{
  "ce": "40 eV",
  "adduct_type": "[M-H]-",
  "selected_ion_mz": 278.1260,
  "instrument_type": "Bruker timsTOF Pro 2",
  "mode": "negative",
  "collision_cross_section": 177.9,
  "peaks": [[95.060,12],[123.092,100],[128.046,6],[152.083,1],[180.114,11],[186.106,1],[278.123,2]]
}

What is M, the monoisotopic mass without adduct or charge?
279.1331
Formulas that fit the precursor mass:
C12H17N5O3 (+0.5 ppm), C9H18FN5O4 (-3.6 ppm), C7H17F4N5O2 (+5.2 ppm), C11H22ClN3O3 (-6.1 ppm), C10H14FN9 (-8.4 ppm); 13 CHNOPSFCl formulas within 10 ppm
Elemental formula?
C12H17N5O3
Annotated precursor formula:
C12H16N5O3-
Top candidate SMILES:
CCn1nc(C)c(C(=O)N(C)Cc2noc(O)n2)c1C
